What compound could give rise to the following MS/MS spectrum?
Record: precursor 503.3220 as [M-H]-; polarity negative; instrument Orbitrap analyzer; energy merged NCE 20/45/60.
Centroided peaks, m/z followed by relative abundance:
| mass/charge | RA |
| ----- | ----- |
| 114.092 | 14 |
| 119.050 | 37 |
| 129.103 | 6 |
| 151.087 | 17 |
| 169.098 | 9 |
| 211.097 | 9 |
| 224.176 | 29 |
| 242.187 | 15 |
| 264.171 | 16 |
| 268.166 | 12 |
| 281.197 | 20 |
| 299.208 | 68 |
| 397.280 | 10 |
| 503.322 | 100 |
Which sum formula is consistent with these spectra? C27H44N4O5. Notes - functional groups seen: amide, phenol, benzene ring. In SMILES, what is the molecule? CCCCCC(=O)NC(Cc1ccc(O)cc1)C(=O)NC(C(=O)NCCCCCC(N)=O)C(C)CC. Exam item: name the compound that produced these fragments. dihexa.
